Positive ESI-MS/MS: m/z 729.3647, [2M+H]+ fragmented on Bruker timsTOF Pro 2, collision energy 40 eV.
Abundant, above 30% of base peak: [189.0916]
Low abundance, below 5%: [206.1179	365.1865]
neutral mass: 364.1787
formula: C22H24N2O3
groups: urea; benzene ring
smiles: O=C(NC1Cc2ccccc2C1)NC(c1ccc2c(c1)OCCO2)C1CC1
